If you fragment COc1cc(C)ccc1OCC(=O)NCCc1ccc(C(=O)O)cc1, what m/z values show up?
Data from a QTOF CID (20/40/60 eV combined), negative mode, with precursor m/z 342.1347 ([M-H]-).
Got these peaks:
mz = 91.0562,121.0299,121.0529,122.0376,135.0453,137.0609,147.0459,163.0401,180.0669,194.0815,283.1220,298.1458,342.1349
norm. int. = 35,163,34,671,127,217,45,90,378,43,159,31,999
